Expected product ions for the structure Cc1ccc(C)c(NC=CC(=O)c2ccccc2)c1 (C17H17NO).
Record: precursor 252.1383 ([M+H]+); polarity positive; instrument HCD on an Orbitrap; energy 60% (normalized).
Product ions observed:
strong (>30%): 95.0493 105.0336 [C7H5O+] 174.0918 [C11H12NO+]
medium (5-30%): 77.0387 [C6H5+] 105.0700 [C8H9+] 117.0575 [C8H7N+] 131.0732 [C9H9N+] 132.0810 [C9H10N+] 159.0682 [C10H9NO+]
weak (<5%): 53.0387 55.0180 [C3H3O+] 130.0654 [C9H8N+]
